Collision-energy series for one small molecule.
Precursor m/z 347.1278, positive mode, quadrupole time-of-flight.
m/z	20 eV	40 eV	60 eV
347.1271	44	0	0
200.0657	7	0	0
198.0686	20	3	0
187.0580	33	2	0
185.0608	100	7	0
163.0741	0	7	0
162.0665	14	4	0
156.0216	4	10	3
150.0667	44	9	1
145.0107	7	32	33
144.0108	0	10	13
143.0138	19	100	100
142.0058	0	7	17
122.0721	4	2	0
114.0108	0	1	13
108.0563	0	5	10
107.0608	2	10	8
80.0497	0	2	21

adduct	[M+H]+
fragments	198.0686 C10H13ClNO+; 162.0665 C8H8N3O+; 156.0216 C7H7ClNO+; 150.0667 C7H8N3O+; 142.0058 C6H5ClNO+; 114.0108 C5H5ClN+
formula	C17H19ClN4O2
smiles	CCCOc1ccc(Cl)cc1NCc1cc(-c2cnn(C)c2)no1
